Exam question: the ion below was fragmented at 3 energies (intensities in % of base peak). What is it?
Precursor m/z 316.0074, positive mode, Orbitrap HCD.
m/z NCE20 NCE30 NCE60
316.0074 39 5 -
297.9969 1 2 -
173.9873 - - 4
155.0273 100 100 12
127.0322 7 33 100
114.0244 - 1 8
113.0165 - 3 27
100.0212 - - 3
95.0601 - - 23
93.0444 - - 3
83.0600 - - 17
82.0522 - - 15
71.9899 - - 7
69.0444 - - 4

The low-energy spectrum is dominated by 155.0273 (C6H7N2OS+), the high-energy spectrum by 127.0322 (C5H7N2S+).
Adduct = [M+H]+
Fragments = 155.0273 C6H7N2OS+; 127.0322 C5H7N2S+; 113.0165 C4H5N2S+; 83.0600 C4H7N2+; 82.0522 C4H6N2+
Formula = C12H11Cl2N3OS
Smiles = Cn1ccnc1SCC(=O)Nc1cc(Cl)ccc1Cl
